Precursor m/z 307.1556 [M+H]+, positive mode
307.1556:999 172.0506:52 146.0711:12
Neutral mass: 306.1481. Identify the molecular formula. C18H18N4O. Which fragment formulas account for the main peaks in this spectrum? 172.0506 C9H6N3O+. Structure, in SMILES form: c1nc(-n2cccn2)ccc1C(=O)Nc1c(C)cc(C)cc1C. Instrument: Orbitrap ID-X. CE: NCE 20%.
